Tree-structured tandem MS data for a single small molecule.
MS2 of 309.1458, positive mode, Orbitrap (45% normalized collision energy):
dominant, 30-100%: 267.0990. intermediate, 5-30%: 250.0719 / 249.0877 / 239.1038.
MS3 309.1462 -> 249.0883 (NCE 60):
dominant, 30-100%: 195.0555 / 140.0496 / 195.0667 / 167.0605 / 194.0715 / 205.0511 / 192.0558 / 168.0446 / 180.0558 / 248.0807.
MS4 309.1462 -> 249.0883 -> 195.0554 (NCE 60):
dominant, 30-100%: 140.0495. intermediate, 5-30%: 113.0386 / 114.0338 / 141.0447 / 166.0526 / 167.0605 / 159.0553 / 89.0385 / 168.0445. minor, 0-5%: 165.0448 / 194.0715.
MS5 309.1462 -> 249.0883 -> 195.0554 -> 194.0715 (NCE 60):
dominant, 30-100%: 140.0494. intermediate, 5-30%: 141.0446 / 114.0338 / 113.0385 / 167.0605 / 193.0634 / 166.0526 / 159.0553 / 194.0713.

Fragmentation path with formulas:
C16H17N6O+ -(C3H8O)-> C13H9N6+
Adduct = [M+H]+
Formula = C16H16N6O
Class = Indoles and derivatives / Hydroxyindoles
Smiles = CC(C)n1nc(-c2cc3cc(O)ccc3[nH]2)c2c(N)ncnc21
